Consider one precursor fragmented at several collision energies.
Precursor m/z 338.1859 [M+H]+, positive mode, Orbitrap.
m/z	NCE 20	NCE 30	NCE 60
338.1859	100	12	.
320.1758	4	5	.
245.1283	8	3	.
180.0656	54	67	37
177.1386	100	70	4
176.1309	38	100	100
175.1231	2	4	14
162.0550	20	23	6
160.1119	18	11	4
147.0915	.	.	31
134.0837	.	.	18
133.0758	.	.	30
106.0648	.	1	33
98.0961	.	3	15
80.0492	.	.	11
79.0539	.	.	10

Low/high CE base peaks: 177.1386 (C11H17N2+) / 176.1309 (C11H16N2+).
FRAGMENTS: 177.1386 C11H17N2+; 176.1309 C11H16N2+; 175.1231 C11H15N2+; 162.0550 C9H8NO2+; 160.1119 C11H14N+; 147.0915 C9H11N2+; 134.0837 C8H10N2+; 133.0758 C8H9N2+
FORMULA: C20H23N3O2
SMILES: O=c1[nH]c(C2CC2)ccc1C(=O)N1CCCCCC1c1ccncc1
